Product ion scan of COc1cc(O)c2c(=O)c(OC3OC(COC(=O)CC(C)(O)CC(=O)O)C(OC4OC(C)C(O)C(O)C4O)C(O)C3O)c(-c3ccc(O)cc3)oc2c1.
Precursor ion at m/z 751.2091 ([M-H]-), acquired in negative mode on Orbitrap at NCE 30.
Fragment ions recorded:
strong (>30%): 298.0465 [C16H10O6-] 299.0543 [C16H11O6-]
medium (5-30%): 607.1661 [C28H31O15-]
weak (<5%): 649.1781 271.0598 [C15H11O5-] 57.0341 [C3H5O-]
